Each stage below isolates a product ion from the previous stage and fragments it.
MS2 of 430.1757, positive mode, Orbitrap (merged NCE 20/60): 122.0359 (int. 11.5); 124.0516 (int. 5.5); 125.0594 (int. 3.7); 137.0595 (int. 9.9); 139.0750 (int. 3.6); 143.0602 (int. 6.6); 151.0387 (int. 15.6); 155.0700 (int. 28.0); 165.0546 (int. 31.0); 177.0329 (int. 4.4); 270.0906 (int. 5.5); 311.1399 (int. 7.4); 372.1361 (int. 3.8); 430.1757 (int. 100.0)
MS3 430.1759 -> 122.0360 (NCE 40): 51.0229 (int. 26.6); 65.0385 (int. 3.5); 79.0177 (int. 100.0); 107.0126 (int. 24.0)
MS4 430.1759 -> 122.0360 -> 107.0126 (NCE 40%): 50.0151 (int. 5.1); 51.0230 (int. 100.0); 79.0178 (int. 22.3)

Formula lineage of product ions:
C25H24N3O4+ -(C18H18N3O2)-> C7H6O2+ -(CH3)-> C6H3O2+
Adduct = [M+H]+
Formula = C25H23N3O4
Smiles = COc1cc(OC)cc(C(=O)Nc2ccc(-n3c(C)nc4ccccc4c3=O)cc2C)c1
